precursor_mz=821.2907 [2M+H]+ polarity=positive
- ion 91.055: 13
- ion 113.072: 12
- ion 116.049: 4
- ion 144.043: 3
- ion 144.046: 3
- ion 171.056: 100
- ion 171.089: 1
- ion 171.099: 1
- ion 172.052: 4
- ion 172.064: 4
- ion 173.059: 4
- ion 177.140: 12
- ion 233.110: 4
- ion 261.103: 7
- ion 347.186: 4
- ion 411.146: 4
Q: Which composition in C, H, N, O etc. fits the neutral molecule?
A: C21H22N4O3S
Q: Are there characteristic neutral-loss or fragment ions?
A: 91.055 = benzyl/tropylium
Q: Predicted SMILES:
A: c1ccc(-c2n[nH]cc2C(=O)N2CCN(S(=O)(=O)Cc3ccccc3)CC2)cc1
Q: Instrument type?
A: Bruker timsTOF Pro 2
Q: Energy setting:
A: 60 eV
